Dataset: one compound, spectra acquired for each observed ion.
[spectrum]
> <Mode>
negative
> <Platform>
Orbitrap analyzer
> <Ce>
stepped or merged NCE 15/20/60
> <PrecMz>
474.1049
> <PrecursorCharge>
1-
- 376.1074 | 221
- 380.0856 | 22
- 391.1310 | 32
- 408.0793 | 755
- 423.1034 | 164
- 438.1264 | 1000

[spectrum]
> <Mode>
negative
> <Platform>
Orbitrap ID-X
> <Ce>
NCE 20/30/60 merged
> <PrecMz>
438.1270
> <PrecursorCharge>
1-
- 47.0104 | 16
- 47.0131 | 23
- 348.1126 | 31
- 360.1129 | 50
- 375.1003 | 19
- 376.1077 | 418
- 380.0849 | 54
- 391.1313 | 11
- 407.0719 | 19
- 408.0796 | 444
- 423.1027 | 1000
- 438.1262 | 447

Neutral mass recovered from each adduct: 439.1355 from 474.1049 as [M+Cl]-, 439.1343 from 438.1270 as [M-H]-.
1. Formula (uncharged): C26H21N3O2S
2. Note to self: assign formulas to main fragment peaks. from the [M-H]- precursor, 423.1027 C25H17N3O2S-, 408.0796 C24H14N3O2S-, 380.0849 C23H14N3OS-, 360.1129 C24H14N3O-
3. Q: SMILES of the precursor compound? COc1ccc2cc(-c3nc(-c4ccc([S+](C)[O-])cc4)[nH]c3-c3ccncc3)ccc2c1
